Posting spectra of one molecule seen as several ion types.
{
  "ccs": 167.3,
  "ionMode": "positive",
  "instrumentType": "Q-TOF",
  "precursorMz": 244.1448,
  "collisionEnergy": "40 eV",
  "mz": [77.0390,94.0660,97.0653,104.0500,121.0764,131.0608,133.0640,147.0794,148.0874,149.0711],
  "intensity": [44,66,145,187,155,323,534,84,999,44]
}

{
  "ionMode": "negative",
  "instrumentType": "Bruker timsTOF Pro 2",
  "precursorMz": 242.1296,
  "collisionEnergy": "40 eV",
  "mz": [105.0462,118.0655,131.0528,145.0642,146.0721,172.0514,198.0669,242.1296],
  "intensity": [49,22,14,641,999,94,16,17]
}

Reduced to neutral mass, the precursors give 243.1375 from 244.1448 as [M+H]+, 243.1369 from 242.1296 as [M-H]-.
formula	C14H17N3O
fragments	from the [M-H]- precursor, 172.0514 C9H6N3O-; 146.0721 C8H8N3-
smiles	Cc1cc(NC(=O)C2CC2(C)C)cc2[nH]ncc12
